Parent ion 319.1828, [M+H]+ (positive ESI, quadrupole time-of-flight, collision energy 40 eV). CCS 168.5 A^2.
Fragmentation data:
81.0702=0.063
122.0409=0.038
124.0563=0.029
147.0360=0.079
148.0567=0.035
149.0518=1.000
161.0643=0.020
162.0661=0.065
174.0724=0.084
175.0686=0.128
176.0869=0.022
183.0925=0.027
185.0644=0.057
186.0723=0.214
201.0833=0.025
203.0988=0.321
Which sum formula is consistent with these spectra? C18H23FN2O2
PRECURSOR_FORMULA: C18H24FN2O2+
What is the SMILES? O1CCCCC1COC1CCN(c2cccc(F)c2C#N)CC1
